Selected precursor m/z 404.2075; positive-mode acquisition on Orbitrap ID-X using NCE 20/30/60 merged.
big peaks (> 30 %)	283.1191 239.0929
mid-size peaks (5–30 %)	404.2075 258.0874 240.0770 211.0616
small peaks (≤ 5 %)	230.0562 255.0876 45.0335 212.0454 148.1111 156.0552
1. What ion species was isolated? [M+H]+
2. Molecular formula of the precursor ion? C23H26N5O2+
3. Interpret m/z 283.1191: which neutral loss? C8H11N
4. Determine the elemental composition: C23H25N5O2
5. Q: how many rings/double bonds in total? 14
6. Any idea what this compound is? 5-ETHYL-N-{2-[ETHYL(PHENYL)AMINO]ETHYL}-4-OXO-4H,5H-PYRAZOLO[1,5-A]QUINOXALINE-2-CARBOXAMIDE
7. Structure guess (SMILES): N(CC)(CCNC(=O)c1cc2c(=O)n(CC)c3ccccc3n2n1)c1ccccc1
